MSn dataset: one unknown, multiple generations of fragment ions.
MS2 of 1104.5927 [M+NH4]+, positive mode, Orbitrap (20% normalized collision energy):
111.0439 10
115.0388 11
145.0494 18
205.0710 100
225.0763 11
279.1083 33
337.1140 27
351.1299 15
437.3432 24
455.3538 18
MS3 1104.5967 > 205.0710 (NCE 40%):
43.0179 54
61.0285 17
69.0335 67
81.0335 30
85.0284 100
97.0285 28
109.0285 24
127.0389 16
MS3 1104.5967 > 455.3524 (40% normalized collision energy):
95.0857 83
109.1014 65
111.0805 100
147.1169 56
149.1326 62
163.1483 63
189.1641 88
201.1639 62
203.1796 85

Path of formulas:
C54H90NO22+ -(C46H77NO16)-> C8H13O6+
C54H90NO22+ -(C24H43NO19)-> C30H47O3+
Provide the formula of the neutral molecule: C54H86O22. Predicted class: Terpene glycosides. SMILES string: CC(=O)OC1C(O)COC(OC2C(C)OC(OC3C(OC4C(OC5CCC6(C)C(CCC7(C)C6CC=C6C8CC(C)(C)CCC8(C(=O)O)CCC67C)C5(C)CO)OC(CO)C(O)C4O)OCC(O)C3O)C(O)C2O)C1O.
